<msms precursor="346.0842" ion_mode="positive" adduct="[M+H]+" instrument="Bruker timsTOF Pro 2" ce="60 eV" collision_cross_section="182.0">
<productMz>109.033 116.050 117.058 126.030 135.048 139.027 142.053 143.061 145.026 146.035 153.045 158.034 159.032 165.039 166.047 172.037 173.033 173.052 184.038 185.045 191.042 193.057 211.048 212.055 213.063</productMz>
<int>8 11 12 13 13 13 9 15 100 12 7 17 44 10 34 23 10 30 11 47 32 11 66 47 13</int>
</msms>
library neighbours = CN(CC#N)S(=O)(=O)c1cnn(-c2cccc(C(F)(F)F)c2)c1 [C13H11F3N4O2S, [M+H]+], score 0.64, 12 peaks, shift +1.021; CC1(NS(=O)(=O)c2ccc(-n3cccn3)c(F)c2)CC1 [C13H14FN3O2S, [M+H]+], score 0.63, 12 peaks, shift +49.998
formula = C14H14F3N3O2S
fragments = 211.048 C10H6F3N2+, 145.026 C7H4F3+, 143.061 C9H7N2+
groups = sulfonamide, benzene ring, pyrazole, trifluoromethyl
smiles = CC1(NS(=O)(=O)c2cnn(-c3cccc(C(F)(F)F)c3)c2)CC1
